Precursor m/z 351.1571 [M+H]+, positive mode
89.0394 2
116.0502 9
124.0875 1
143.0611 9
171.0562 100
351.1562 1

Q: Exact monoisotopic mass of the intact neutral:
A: 350.1491
Q: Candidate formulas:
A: C18H18N6O2 (+2.0 ppm), C22H22O4 (-5.7 ppm), C9H21F3N6O5 (-7.8 ppm), C10H25F2N4O5P (-9.3 ppm); 73 CHNOPSFCl formulas within 10 ppm
Q: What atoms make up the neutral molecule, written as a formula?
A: C18H18N6O2
Q: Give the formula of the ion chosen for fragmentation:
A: C18H19N6O2+
Q: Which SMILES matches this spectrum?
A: Cn1cc(N2CCN(C(=O)c3ccc(-c4cn[nH]c4)cc3)CC2=O)cn1
Q: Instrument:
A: Bruker timsTOF Pro 2
Q: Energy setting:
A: 40 eV
Q: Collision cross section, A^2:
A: 198.5
